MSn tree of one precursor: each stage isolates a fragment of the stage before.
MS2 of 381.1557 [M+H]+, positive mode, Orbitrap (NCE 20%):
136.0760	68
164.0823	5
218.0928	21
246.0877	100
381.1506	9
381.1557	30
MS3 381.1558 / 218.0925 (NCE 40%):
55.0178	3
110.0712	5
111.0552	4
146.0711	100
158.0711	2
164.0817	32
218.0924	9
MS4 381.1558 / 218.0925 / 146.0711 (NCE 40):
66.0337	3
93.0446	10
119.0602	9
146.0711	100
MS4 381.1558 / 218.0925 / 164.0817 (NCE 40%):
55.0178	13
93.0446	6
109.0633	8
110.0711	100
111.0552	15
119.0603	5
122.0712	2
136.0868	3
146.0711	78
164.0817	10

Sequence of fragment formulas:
C20H21N4O4+, minus C9H9NO2 gives C11H12N3O2+, minus C3H4O2 gives C8H8N3+
C20H21N4O4+, minus C9H9NO2 gives C11H12N3O2+, minus C3H2O gives C8H10N3O+
{"formula": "C20H20N4O4", "smiles": "COc1ccccc1N1CC(C(=O)N2CCC(=O)Nc3ccncc32)CC1=O"}
